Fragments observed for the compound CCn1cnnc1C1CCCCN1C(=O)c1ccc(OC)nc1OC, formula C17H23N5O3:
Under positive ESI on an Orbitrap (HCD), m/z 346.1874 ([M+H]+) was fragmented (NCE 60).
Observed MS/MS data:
184.0602 : 4, 166.0495 : 100, 136.0389 : 8, 98.0709 : 6, 85.0280 : 6, 70.0396 : 3
